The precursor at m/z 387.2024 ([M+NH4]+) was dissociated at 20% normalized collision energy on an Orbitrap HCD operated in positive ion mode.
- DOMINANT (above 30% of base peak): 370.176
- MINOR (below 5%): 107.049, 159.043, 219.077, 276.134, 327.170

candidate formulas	C18H25F2N3OS (-0.2 ppm), C20H23N3O4 (-0.8 ppm), C20H29ClFNS (-2.0 ppm); 31 CHNOPSFCl formulas within 5 ppm
formula	C20H23N3O4
smiles	N#CC1(CCCN2C(=O)NC3(CCOc4ccccc43)C2=O)CCOCC1
